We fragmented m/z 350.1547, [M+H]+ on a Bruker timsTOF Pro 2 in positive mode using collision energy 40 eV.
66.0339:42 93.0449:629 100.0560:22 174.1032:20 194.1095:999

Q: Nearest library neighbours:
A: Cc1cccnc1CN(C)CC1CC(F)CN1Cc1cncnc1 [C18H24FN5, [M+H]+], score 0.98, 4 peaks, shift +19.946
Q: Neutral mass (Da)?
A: 349.1470
Q: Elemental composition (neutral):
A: C17H21ClFN5
Q: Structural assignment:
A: CN(Cc1ccc(Cl)cn1)CC1CC(F)CN1Cc1cncnc1
